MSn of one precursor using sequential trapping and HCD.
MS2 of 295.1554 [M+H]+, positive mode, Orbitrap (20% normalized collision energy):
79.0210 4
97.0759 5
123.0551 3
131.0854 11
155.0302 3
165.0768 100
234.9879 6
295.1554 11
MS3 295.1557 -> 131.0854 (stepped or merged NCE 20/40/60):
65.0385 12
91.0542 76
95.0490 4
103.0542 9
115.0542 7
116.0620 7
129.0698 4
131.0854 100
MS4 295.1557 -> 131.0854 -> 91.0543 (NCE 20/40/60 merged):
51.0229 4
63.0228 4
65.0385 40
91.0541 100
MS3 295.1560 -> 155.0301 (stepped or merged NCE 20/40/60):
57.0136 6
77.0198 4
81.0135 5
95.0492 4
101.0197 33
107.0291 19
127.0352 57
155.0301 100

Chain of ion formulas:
C17H19N4O+ -(C7H8N4O)-> C10H11+ -(C3H4)-> C7H7+
1. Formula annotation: C17H18N4O
2. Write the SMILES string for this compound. Cc1cnn(C)c1-c1nc(C2(c3ccccc3)CCC2)no1
3. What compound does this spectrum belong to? 5-(1,4-dimethyl-1H-pyrazol-5-yl)-3-(1-phenylcyclobutyl)-1,2,4-oxadiazole
